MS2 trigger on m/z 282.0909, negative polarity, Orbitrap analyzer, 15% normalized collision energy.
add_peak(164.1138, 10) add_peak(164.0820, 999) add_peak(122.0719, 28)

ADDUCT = [M-H]-
NEUTRAL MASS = 283.0991
FORMULA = C12H17N3O3S
SMILES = CC(=O)Nc1cc(C2CC2)nn1C1CCS(=O)(=O)C1
